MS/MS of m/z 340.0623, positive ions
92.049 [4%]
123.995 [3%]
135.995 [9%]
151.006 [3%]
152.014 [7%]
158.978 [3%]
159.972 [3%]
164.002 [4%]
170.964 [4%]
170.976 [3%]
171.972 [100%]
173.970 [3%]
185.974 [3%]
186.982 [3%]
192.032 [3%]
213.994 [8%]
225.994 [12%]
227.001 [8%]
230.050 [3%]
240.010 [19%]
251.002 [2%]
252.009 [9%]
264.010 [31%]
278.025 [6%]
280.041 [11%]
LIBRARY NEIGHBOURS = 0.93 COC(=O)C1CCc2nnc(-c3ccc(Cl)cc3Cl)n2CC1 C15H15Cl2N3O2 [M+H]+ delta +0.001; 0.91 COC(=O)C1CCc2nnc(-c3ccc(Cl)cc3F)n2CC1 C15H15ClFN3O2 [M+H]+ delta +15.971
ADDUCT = [M+H]+
FORMULA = C15H15Cl2N3O2
SMILES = COC(=O)C1CCc2nnc(-c3cc(Cl)ccc3Cl)n2CC1
INSTRUMENT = Bruker timsTOF Pro 2
COLLISION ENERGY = 60 eV
CCS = 175.3
